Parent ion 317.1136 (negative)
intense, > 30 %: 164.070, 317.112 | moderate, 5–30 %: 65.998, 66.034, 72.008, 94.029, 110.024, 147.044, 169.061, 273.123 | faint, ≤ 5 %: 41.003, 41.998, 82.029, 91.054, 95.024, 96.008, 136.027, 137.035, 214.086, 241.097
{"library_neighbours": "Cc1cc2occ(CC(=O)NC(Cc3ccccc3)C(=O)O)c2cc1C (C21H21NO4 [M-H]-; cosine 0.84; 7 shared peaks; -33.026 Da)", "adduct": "[M-H]-", "neutral_mass": "318.1216", "formula": "C16H18N2O5", "fragments": "273.123 C15H17N2O3-, 164.070 C9H10NO2-, 147.044 C9H7O2-, 110.024 C5H4NO2-, 72.008 C2H2NO2-", "diagnostic_ions": "41.998 = cyanate", "smiles": "COc1cc(CCC(=O)NC(Cc2ccccc2)C(=O)O)on1", "instrument": "Orbitrap ID-X", "collision_energy": "stepped or merged NCE 20/30/60"}
